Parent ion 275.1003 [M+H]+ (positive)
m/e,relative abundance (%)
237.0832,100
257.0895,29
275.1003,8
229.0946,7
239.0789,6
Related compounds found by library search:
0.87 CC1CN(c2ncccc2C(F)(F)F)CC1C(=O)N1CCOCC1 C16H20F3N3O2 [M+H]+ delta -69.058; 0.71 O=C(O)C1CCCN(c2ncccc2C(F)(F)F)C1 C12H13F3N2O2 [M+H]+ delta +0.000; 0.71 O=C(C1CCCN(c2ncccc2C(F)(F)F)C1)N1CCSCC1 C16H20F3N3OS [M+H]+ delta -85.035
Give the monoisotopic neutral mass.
274.0929
Chemical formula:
C12H13F3N2O2
Exercise: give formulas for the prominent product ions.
257.0895 C12H12F3N2O+; 239.0789 C12H10F3N2+; 237.0832 C12H11F2N2O+; 229.0946 C11H12F3N2+
Connectivity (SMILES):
CC1CN(c2ncccc2C(F)(F)F)CC1C(=O)O
Which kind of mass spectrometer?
Orbitrap ID-X
Energy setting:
NCE 30%
